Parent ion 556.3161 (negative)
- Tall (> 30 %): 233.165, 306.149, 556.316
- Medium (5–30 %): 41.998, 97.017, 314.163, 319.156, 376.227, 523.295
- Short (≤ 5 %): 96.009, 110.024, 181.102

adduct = [M-H]-
neutral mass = 557.3254
formula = C34H43N3O4
diagnostic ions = 41.998 = cyanate
rdbe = 15
class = Organic acids and derivatives > Carboxylic acids and derivatives > Amino acids, peptides, and analogues
smiles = Cc1cc(CCCC(CC(=O)NO)C(=O)NC(C(=O)NC(C)c2ccccc2)C(C)(C)C)ccc1-c1ccccc1
instrument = Orbitrap ID-X, MSn scans merged into one pseudo-MS2
collision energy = stepped or merged NCE 20/40/45/60
